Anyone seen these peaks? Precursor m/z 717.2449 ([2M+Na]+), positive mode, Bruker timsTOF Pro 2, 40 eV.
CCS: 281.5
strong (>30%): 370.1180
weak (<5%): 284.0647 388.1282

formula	C17H18FN3O4
